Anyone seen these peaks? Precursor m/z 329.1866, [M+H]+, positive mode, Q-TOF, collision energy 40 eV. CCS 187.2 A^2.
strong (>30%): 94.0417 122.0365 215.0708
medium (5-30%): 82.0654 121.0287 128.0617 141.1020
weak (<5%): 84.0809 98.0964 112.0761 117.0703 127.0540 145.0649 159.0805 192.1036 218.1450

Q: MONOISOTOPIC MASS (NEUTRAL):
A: 328.1787
Q: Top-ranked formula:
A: C19H24N2O3
Q: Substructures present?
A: amide; secondary amine; benzene ring; pyrrolidine; furan
Q: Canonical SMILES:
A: CNCC1CCN(C(=O)c2cc(COc3ccccc3)c(C)o2)C1
